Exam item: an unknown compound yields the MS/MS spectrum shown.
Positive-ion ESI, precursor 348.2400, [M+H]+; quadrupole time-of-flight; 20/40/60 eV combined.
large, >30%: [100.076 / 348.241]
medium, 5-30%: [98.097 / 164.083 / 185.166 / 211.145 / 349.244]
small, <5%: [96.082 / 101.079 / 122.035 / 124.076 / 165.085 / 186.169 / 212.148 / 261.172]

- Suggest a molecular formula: C18H29N5O2
- Output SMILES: O=C(Nc1cnn(CC2CC2)c1)N1CCCC(CN2CCOCC2)C1
